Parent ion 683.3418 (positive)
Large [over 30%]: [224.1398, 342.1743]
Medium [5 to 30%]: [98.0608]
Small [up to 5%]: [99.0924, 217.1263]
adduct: [2M+H]+
neutral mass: 341.1663
formula: C15H21F2N5O2
precursor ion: C30H43F4N10O4+
rdbe: 7
smiles: CN1C(=O)CCC1C(=O)N1CCN(Cc2nccn2C(F)F)CC1
name: 5-(4-{[1-(difluoromethyl)-1H-imidazol-2-yl]methyl}piperazine-1-carbonyl)-1-methylpyrrolidin-2-one
instrument: Bruker timsTOF Pro 2
collision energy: stepped 20/40/60 eV
ccs: 251.1
